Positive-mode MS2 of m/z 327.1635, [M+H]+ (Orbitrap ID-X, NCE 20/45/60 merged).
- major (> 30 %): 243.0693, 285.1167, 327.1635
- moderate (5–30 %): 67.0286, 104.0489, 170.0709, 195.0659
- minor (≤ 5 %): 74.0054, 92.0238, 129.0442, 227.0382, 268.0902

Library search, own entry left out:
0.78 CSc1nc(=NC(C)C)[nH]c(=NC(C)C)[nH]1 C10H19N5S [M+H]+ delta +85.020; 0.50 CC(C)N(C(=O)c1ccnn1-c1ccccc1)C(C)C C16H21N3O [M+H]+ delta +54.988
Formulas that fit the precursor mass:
C17H24ClFN2O (+0.3 ppm), C18H22N4S (-0.9 ppm), C14H25ClF2N2O2 (-3.2 ppm), C15H29ClFO2P (-4.7 ppm); 18 CHNOPSFCl formulas within 5 ppm
Deduce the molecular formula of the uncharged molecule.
C18H22N4S
Label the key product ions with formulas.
285.1167 C15H17N4S+, 243.0693 C12H11N4S+
SMILES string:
CCCN(CCC)c1nc(SC)nc(-c2ccccc2)c1C#N
